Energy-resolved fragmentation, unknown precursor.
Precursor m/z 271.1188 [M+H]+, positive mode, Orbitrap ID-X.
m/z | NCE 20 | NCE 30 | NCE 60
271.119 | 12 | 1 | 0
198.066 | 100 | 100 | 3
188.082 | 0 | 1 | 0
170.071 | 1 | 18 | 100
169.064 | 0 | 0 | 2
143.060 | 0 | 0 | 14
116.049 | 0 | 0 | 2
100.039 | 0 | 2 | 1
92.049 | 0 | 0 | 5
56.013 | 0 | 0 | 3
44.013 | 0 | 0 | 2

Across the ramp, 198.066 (C11H8N3O+) is the base peak at the low end and 170.071 (C10H8N3+) at the high end.
Formula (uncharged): C14H14N4O2. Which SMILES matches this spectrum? O=C(c1cccc(Nc2ncccn2)c1)N1CC(O)C1.
